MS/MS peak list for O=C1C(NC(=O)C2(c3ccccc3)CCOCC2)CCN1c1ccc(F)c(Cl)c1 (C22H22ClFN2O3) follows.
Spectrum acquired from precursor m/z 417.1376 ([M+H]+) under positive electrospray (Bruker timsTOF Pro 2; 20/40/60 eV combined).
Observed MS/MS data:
[161.097, 100]
[131.087, 35]
[229.055, 33]
[91.055, 32]
[417.138, 28]
[143.087, 21]
[105.071, 17]
[117.071, 16]
[158.018, 11]
[103.055, 11]
[128.063, 7]
[133.066, 3]
[115.055, 3]
[399.128, 2]
[83.050, 2]
[133.102, 2]
Collision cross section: 201.4
